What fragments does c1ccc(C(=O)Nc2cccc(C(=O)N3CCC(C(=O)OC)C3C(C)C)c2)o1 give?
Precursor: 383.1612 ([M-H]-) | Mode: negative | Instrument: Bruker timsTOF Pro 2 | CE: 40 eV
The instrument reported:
abundant (over 30%): [161.035 [C8H5N2O2-], 228.054 [C12H8N2O3-], 255.114 [C15H15N2O2-], 283.109 [C16H15N2O3-], 351.134 [C20H19N2O4-]]
less abundant (5 to 30%): [67.019 [C4H3O-], 138.093 [C8H12NO-], 383.161 [C21H23N2O5-]]
